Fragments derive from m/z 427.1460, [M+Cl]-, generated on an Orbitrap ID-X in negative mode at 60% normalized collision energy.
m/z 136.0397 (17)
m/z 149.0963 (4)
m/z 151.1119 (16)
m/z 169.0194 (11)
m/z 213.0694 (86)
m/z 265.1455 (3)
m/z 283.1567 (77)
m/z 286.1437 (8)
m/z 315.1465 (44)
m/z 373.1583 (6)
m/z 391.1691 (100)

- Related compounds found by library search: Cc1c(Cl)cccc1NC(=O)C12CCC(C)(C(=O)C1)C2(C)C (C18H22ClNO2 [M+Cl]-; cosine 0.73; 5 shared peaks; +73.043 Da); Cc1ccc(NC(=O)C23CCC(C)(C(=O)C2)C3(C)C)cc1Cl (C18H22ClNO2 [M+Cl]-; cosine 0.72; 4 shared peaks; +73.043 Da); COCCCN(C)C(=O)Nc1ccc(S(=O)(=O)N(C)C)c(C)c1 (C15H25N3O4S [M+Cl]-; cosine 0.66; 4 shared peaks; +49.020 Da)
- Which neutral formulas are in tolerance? C12H24N8O7 (-0.5 ppm), C20H28N2O4S (-1.0 ppm), C13H31ClFN4O4P (+2.7 ppm), C21H29O5P (+3.4 ppm), C24H20N6 (+4.2 ppm); 55 CHNOPSFCl formulas within 5 ppm
- MolecularFormula: C20H28N2O4S
- Elemental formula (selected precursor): C20H28ClN2O4S-
- Which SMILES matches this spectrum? c1c(S(=O)(=O)N(C)C)ccc(C)c1NC(=O)C12CCC(C)(C(=O)C1)C2(C)C
